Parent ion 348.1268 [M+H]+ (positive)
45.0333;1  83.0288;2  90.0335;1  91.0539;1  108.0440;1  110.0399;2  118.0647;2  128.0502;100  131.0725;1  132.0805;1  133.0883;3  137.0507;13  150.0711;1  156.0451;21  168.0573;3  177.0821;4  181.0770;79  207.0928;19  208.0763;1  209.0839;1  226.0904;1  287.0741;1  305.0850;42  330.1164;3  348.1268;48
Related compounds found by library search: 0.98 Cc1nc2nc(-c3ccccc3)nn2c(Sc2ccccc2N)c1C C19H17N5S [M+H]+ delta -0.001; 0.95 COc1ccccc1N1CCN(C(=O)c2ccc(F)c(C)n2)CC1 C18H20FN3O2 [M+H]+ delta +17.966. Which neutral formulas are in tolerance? C11H21N7O2S2 (-0.8 ppm), C18H19ClFN3O (-1.6 ppm), C10H21Cl2F2N7 (-2.4 ppm), C9H22ClN5O7 (-3.6 ppm); 35 CHNOPSFCl formulas within 5 ppm. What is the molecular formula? C18H19ClFN3O. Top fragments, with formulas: 330.1164 C18H18ClFN3+, 305.0850 C16H15ClFN2O+, 207.0928 C11H12FN2O+, 181.0770 C9H10FN2O+, 177.0821 C10H10FN2+, 168.0573 C9H11ClN+, 137.0507 C7H6FN2+, 133.0883 C9H11N+. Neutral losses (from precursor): H2O (water) to 330.1164. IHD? 10. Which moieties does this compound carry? amide; aniline nitrogen; benzene ring; pyridine; piperazine; aryl fluoride; aryl chloride. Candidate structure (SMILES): Cc1cc(C(=O)N2CCN(c3cc(Cl)ccc3C)CC2)ncc1F. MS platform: Orbitrap ID-X. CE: merged NCE 20/30/60.
